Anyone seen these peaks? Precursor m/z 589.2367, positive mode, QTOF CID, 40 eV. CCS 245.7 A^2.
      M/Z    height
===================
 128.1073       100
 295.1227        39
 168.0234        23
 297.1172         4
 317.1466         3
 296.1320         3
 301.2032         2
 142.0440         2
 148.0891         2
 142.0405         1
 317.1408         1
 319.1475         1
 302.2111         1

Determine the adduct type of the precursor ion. [2M+H]+
neutral_monoisotopic_mass: 294.1150
Proposed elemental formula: C13H18N4O2S
Annotated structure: O=C(Nc1nnc(C2CC2)s1)NC1CC2CC(O)C1C2
